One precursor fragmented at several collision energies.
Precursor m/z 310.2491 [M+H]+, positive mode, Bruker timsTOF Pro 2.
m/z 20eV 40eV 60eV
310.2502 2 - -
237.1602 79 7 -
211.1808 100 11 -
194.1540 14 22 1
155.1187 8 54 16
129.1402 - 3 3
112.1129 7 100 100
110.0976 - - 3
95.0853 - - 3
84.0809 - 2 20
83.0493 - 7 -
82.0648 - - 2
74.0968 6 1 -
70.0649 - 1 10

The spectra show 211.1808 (C12H23N2O+) as the strongest signal at low energy, with 112.1129 (C7H14N+) taking its place at high energy.
Question: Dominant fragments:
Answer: 237.1602 C13H21N2O2+; 211.1808 C12H23N2O+; 194.1540 C12H20NO+; 155.1187 C8H15N2O+; 112.1129 C7H14N+; 84.0809 C5H10N+; 70.0649 C4H8N+
Question: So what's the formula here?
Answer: C17H31N3O2
Question: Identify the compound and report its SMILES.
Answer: CC(NC(=O)NC(C)(C)C)C1CCCN(C(=O)C2CCC2)C1
Question: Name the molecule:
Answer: 3-tert-butyl-1-[1-(1-cyclobutanecarbonylpiperidin-3-yl)ethyl]urea
